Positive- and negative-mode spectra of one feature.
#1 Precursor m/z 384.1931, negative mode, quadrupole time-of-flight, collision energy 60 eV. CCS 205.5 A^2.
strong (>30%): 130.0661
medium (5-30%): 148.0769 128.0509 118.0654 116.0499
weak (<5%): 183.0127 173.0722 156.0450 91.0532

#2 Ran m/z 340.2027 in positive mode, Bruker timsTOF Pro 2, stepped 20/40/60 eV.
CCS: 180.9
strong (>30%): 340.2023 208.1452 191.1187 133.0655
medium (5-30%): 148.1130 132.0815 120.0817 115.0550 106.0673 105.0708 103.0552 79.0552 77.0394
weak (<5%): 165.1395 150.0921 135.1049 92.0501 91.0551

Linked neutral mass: 339.1949 from 384.1931 as [M+HCOO]-; 339.1954 from 340.2027 as [M+H]+
Which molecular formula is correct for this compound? C20H25N3O2. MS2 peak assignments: from the [M+HCOO]- precursor, 148.0769 C9H10NO-, 130.0661 C9H8N-, 128.0509 C9H6N-, 118.0654 C8H8N-, 116.0499 C8H6N-. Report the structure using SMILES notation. CC(C)C(CNC(=O)NC1c2ccccc2CC1O)c1cccnc1.
